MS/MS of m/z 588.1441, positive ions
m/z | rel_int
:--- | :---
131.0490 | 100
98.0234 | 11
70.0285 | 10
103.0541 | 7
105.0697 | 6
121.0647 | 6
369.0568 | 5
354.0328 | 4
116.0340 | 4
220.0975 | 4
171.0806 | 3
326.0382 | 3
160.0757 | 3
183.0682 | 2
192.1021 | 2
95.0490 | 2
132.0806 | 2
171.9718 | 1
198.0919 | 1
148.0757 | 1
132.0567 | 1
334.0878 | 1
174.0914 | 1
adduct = [M+H]+
neutral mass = 587.1379
formula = C32H27Cl2N3O4
fragments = 131.0490 C9H7O+; 98.0234 C4H4NO2+; 70.0285 C3H4NO+
rdbe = 20
class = Organoheterocyclic compounds > Azoles > Pyrazoles
groups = carboxylic acid, amide, methoxy, benzene ring, pyrazole, aryl chloride
smiles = n1(C(C)c2ccc(C(=O)NCCC(=O)O)cc2)nc(-c2cc(Cl)cc(Cl)c2)cc1-c1ccc2cc(OC)ccc2c1
instrument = Orbitrap ID-X
collision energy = NCE 60
